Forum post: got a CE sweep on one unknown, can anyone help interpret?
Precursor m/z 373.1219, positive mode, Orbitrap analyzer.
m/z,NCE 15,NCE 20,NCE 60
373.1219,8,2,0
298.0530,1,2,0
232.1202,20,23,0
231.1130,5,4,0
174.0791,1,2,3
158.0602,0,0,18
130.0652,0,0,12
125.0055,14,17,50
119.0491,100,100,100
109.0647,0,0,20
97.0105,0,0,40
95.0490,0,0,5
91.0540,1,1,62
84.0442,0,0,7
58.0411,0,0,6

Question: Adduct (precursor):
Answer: [M+H]+
Question: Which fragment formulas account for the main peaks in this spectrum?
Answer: 232.1202 C13H16N2O2+; 158.0602 C10H8NO+; 130.0652 C9H8N+; 125.0055 C6H5OS+; 97.0105 C5H5S+; 91.0540 C7H7+
Question: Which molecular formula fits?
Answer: C19H20N2O4S
Question: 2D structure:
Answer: COCCNc1oc(-c2ccccc2C)nc1S(=O)(=O)c1ccccc1
